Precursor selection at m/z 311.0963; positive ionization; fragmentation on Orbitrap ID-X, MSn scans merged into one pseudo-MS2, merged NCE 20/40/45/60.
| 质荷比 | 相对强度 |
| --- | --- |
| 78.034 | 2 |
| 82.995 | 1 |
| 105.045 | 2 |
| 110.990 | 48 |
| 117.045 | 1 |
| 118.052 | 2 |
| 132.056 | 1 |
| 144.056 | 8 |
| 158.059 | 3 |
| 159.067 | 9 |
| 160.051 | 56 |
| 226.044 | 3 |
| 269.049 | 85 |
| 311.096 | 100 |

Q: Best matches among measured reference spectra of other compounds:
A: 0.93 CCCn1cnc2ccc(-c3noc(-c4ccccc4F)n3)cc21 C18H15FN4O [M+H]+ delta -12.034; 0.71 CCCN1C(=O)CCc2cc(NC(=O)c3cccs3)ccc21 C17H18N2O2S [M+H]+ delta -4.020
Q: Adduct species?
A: [M+H]+
Q: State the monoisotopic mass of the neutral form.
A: 310.0888
Q: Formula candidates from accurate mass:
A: C17H20Cl2O (-0.3 ppm), C16H14N4OS (+0.6 ppm), C10H19ClF4N2S (-1.1 ppm), C11H17F2N2O4P (-1.2 ppm), C11H9F3N8 (-3.9 ppm); 30 CHNOPSFCl formulas within 5 ppm
Q: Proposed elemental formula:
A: C16H14N4OS
Q: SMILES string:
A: CC(C)n1cnc2ccc(-c3noc(-c4cccs4)n3)cc21
Q: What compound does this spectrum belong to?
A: 1-(PROPAN-2-YL)-6-[5-(THIOPHEN-2-YL)-1,2,4-OXADIAZOL-3-YL]-1H-1,3-BENZODIAZOLE
